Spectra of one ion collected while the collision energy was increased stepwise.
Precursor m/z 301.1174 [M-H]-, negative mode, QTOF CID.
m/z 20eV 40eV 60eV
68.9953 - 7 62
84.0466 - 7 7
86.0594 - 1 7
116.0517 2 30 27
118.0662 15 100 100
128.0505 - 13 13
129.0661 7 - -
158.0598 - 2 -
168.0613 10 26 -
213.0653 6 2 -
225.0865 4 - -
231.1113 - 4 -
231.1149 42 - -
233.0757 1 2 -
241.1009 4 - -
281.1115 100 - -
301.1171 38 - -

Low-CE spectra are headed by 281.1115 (C14H15F2N2O2-); high-CE spectra are headed by 118.0662 (C8H8N-).
Fragments: 281.1115 C14H15F2N2O2-, 231.1149 C13H15N2O2-, 168.0613 C9H8F2N-, 128.0505 C9H6N-, 118.0662 C8H8N-, 68.9953 CF3-
Formula: C14H17F3N2O2
Smiles: O=C(NC(Cc1ccccc1)C(F)(F)F)N1CCC(O)C1
